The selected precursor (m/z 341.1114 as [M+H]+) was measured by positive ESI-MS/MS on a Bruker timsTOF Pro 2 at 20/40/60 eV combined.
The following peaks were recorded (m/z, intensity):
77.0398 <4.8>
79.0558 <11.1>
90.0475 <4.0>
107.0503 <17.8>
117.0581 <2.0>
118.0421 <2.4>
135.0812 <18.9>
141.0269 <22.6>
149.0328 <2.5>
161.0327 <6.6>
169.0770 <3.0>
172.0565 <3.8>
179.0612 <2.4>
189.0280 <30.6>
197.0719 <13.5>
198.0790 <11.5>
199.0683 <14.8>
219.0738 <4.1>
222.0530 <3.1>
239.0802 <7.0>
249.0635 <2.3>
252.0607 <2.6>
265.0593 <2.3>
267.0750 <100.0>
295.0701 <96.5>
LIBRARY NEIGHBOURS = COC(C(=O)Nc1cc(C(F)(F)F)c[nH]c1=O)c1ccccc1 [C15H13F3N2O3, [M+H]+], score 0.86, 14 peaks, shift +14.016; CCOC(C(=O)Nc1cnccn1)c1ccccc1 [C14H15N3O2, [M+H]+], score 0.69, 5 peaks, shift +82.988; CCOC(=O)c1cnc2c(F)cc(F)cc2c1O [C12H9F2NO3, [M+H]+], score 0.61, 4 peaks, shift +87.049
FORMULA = C16H15F3N2O3
FRAGMENTS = 295.0701 C14H10F3N2O2+; 267.0750 C13H10F3N2O+; 198.0790 C12H10N2O+; 189.0280 C7H4F3N2O+; 161.0327 C6H4F3N2+
NEUTRAL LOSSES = C2H6O (ethanol) to 295.0701
RDBE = 9
NAME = 2-ethoxy-N-[2-oxo-5-(trifluoromethyl)-1,2-dihydropyridin-3-yl]-2-phenylacetamide
SMILES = CCOC(C(=O)Nc1cc(C(F)(F)F)c[nH]c1=O)c1ccccc1
